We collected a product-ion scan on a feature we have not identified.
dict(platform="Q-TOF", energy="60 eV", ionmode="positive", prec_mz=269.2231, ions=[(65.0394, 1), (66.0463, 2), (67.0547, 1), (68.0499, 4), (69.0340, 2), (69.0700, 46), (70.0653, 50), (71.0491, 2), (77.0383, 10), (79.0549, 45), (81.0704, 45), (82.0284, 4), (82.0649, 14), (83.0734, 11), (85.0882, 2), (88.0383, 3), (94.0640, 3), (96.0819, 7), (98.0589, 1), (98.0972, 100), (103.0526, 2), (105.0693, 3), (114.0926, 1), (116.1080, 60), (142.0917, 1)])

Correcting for [M+H]+, the parent compound comes out at 269.2231 - 1.0073 = 268.2158 Da.
2 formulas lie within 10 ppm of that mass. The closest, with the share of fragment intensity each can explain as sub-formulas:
C15H28N2O2 +2.8 ppm, 96%
C8H25FN8O +8.5 ppm, 26%
Chosen: C15H28N2O2. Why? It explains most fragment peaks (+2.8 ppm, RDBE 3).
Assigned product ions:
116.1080 C6H14NO+, loss of C9H15NO
98.0972 C6H12N+, loss of C9H17NO2
79.0549 C6H7+, loss of C9H22N2O2
70.0653 C4H8N+, loss of C11H21NO2
69.0700 C5H9+, loss of C10H20N2O2
Substructure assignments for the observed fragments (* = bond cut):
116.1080 *N1CCCC(CO)C1
98.0972 *CC1CCCN(*)C1
Structure: CC1CCCC(NC(=O)N2CCCC(CO)C2)C1C (C15H28N2O2).
